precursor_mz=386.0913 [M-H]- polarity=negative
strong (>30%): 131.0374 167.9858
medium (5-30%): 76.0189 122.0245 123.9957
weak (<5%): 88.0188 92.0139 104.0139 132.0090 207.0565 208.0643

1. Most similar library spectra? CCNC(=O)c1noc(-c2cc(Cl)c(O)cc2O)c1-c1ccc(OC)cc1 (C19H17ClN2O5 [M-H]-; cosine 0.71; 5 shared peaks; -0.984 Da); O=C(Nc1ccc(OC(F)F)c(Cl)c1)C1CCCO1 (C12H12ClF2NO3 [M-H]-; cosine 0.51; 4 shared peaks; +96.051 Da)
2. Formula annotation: C19H18ClN3O4
3. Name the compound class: Pyrazoles
4. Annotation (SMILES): CCNC(=O)c1[nH]nc(-c2cc(Cl)c(O)cc2O)c1-c1ccc(OC)cc1
5. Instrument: Orbitrap ID-X
6. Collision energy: NCE 60
